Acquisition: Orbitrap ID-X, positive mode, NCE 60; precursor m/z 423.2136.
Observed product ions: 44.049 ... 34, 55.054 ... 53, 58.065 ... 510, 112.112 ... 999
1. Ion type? [M+H]+
2. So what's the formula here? C22H26N6O3
3. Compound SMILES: C1CCCCN(CC(=O)Nc2ccc(NC(=O)Cn3nc4ccccn4c3=O)cc2)C1
